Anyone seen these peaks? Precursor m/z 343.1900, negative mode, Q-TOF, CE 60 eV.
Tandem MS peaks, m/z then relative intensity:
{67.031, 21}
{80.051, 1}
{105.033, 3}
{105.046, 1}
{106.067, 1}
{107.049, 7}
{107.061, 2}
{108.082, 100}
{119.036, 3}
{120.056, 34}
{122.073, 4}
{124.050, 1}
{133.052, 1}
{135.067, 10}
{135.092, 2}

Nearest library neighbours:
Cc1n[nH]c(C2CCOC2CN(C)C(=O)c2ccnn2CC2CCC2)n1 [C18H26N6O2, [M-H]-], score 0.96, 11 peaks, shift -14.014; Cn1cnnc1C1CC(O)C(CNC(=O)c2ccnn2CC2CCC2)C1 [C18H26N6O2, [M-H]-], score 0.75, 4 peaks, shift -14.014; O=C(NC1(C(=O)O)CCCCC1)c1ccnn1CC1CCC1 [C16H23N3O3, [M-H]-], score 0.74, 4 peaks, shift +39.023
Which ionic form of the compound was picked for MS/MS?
[M-H]-
Theoretical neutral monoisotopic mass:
344.1961
Elemental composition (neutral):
C17H24N6O2
Fragment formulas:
135.067 C6H7N4-; 120.056 C6H6N3-; 67.031 C3H3N2-
Substructures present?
amide; pyrazole
Give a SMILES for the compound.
CN(CC1OCCC1c1ncn[nH]1)C(=O)c1ccnn1CC1CCC1
